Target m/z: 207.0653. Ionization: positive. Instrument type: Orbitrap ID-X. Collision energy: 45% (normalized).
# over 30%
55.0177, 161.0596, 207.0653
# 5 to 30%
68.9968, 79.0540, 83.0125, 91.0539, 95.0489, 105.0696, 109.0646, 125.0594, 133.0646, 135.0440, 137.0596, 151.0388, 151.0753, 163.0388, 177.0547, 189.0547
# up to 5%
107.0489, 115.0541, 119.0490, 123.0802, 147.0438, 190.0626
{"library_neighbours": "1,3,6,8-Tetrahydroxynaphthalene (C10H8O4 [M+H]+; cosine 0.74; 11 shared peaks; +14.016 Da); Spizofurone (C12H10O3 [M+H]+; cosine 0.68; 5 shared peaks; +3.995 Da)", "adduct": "[M+H]+", "candidate_formulas": "C11H10O4 (+0.6 ppm), C9H12F2OS (+1.6 ppm), C6H11ClN4O2 (+4.7 ppm), C8H11FO5 (-5.0 ppm)", "formula": "C11H10O4", "fragments": "177.0547 C10H9O3+; 163.0388 C9H7O3+; 161.0596 C10H9O2+; 135.0440 C8H7O2+; 133.0646 C9H9O+", "neutral_losses": "CH2O (formaldehyde) to 177.0547", "rdbe": "7", "class": "Phenylpropanoids and polyketides > Isocoumarins and derivatives", "groups": "phenol, alcohol, benzene ring", "smiles": "Cc1cc(O)cc2c(=O)oc(CO)cc12", "name": "7-Hydroxy-3-(hydroxymethyl)-5-methylisochromen-1-one"}
